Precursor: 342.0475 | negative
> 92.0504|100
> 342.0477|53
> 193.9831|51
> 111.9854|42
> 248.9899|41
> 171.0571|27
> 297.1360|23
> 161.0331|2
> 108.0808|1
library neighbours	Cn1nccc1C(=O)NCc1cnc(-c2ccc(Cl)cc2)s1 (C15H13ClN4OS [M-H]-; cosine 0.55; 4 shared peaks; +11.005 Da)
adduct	[M-H]-
formula	C17H14ClN3OS
fragments	248.9899 C11H6ClN2OS-, 193.9831 C9H5ClNS-, 92.0504 C6H6N-
smiles	O=C(Cc1cccnc1)NCc1cnc(-c2ccc(Cl)cc2)s1
instrument	Bruker timsTOF Pro 2
collision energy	stepped 20/40/60 eV
ccs	185.0
